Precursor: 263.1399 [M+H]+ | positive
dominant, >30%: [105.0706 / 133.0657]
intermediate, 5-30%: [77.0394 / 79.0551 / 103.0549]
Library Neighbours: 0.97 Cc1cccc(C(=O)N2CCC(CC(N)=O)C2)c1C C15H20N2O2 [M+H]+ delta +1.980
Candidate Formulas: C7H18N8OS (+0.7 ppm), C14H18N2O3 (+3.4 ppm), C9H19ClN6O (+6.6 ppm), C14H18F4 (-7.0 ppm), C7H15FN8O2 (+9.2 ppm); 13 CHNOPSFCl formulas within 10 ppm
Formula: C14H18N2O3
Diagnostic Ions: 77.0394 = phenyl
Smiles: Cc1cccc(C)c1C(=O)N1CCC(O)(C(N)=O)C1
Instrument: Bruker timsTOF Pro 2
Collision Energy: 40 eV
Ccs: 157.3
